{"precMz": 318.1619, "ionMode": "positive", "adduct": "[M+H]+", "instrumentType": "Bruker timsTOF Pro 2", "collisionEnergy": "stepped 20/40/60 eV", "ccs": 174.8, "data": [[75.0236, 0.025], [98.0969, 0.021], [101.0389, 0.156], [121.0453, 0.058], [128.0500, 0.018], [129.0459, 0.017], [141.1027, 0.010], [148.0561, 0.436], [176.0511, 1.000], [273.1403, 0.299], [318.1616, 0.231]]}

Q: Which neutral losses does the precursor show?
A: CH3NO (formamide (or NH3 + CO)) to 273.1403
Q: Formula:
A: C17H20FN3O2
Q: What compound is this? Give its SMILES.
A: CC1(C(N)=O)CCCCN1Cc1ccc(-c2ncco2)cc1F
Q: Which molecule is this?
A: 1-{[2-fluoro-4-(1,3-oxazol-2-yl)phenyl]methyl}-2-methylpiperidine-2-carboxamide
